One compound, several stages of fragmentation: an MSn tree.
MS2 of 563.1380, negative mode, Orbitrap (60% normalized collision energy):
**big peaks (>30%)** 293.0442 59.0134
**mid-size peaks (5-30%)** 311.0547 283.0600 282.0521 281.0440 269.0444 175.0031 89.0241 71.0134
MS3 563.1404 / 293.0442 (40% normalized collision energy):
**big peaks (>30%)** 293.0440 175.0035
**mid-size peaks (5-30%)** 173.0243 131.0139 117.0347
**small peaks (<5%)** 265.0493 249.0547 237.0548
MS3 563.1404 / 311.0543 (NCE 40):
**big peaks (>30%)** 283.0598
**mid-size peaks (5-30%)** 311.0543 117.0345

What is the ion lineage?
C26H27O14-, minus C9H18O9 gives C17H9O5-
C26H27O14-, minus C9H16O8 gives C17H11O6-
Q: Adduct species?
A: [M-H]-
Q: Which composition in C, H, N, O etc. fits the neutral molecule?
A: C26H28O14
Q: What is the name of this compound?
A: Isovitexin 2''-O-arabinoside
Q: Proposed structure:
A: O=c1cc(-c2ccc(O)cc2)oc2cc(O)c(C3OC(CO)C(O)C(O)C3OC3OCC(O)C(O)C3O)c(O)c12
